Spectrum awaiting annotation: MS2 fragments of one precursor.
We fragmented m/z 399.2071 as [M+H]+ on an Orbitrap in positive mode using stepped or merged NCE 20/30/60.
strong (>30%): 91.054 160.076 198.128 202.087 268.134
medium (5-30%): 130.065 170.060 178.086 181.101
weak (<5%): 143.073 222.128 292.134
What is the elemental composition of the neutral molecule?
C26H26N2O2
Which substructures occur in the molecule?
ester; methoxy; tertiary amine; benzene ring; indole
Identify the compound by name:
TRPM8 antagonist 2
Elucidated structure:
c1cccc(CN(Cc2ccccc2)C(Cc2c[nH]c3ccccc23)C(=O)OC)c1
